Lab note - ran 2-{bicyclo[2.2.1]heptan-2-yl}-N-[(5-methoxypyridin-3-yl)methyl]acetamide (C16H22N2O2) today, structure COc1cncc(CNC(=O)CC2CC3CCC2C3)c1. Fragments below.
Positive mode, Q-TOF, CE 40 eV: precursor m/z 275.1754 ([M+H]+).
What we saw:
95.086|0.12 (C7H11+), 109.102|0.08 (C8H13+), 122.061|0.54 (C7H8NO+), 124.064|0.40 (C6H8N2O+), 137.072|0.09 (C7H9N2O+), 139.088|1.00 (C7H11N2O+), 163.088|0.05 (C9H11N2O+), 275.176|0.57 (C16H23N2O2+)
CCS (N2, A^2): 173.2
